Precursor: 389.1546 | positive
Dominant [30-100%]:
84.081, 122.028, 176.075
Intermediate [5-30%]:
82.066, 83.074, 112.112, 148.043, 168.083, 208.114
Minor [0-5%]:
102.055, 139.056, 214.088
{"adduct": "[M+H]+", "neutral_mass": "388.1468", "candidate_formulas": "C17H25FN2O5S (+1.3 ppm), C20H25ClN4S (-3.9 ppm), C18H24N6S2 (-7.9 ppm), C16H17F5N6 (+9.9 ppm); 127 CHNOPSFCl formulas within 10 ppm", "formula": "C17H25FN2O5S", "fragments": "176.075 C7H14NO2S+; 122.028 C3H8NO2S+; 84.081 C5H10N+", "rdbe": "6", "smiles": "C1(N(CCOc2ccccc2F)CC(=O)O)CCN(S(=O)(=O)CC)CC1", "instrument": "Bruker timsTOF Pro 2", "collision_energy": "40 eV", "ccs": "188.8"}
